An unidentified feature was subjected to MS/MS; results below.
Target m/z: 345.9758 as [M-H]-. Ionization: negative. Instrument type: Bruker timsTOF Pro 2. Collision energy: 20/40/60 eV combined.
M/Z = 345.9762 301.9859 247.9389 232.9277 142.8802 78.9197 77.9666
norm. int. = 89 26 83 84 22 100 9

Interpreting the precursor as [M-H]- gives M = 345.9758 + 1.0073, i.e. 346.9831 Da.
The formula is C12H14BrNO4S (+1.1 ppm, RDBE 6).
Top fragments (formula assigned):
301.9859 C11H13BrNO2S-, loss of carbon dioxide (CO2)
247.9389 C7H7BrNO2S-, loss of C5H6O2
232.9277 C7H6BrO2S-, loss of C5H7NO2
78.9197 Br-, loss of C12H13NO4S; bromide
77.9666 NO2S-, loss of C12H13BrO2
Here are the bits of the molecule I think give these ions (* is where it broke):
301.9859 *C1CC(NS(=O)(=O)c2ccc(C)cc2Br)C1
247.9389 *NS(=O)(=O)c1ccc(C)cc1Br
232.9277 *S(=O)(=O)c1ccc(C)cc1Br
77.9666 *NS(*)(=O)=O
Answer: C12H14BrNO4S, c1(C)ccc(S(=O)(=O)NC2CC(C(=O)O)C2)c(Br)c1
